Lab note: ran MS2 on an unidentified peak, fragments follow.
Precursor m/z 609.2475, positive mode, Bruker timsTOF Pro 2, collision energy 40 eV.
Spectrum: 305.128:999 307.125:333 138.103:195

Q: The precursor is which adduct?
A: [2M+H]+
Q: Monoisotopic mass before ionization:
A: 304.1203
Q: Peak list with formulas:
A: 305.128 C14H18ClN6+, 138.103 C7H12N3+
Q: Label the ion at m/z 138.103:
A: C7H12N3+
Q: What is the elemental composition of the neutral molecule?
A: C14H17ClN6
Q: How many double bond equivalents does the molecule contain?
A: 9
Q: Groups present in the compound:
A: nitrile, pyridine, aryl chloride
Q: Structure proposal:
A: Cc1c(Cl)cnc(NCc2nnc(C(C)C)n2C)c1C#N
